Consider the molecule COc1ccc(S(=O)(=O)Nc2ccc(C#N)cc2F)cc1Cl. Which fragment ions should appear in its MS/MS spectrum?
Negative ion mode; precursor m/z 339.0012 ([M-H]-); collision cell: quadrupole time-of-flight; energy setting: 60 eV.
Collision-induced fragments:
125.988 100
212.015 70
135.036 56
176.038 35
115.030 31
240.010 28
141.982 25
188.999 25
